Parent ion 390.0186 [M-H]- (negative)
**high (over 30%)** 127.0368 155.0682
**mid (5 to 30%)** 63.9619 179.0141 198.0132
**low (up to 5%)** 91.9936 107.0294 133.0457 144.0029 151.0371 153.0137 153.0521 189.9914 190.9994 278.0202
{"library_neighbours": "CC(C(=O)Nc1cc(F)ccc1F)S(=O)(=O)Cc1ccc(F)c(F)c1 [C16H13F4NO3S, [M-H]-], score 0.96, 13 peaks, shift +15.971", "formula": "C16H13ClF3NO3S", "precursor_ion": "C16H12ClF3NO3S-", "fragments": "198.0132 C9H6ClFNO-, 127.0368 C7H5F2-, 107.0294 C7H4F-, 63.9619 O2S-", "groups": "amide, sulfone, benzene ring, aryl fluoride, aryl chloride", "name": "N-(4-chloro-2-fluorophenyl)-2-[(3,4-difluorophenyl)methanesulfonyl]propanamide", "smiles": "CC(C(=O)Nc1ccc(Cl)cc1F)S(=O)(=O)Cc1ccc(F)c(F)c1", "instrument": "Bruker timsTOF Pro 2", "collision_energy": "40 eV", "ccs": "181.1"}
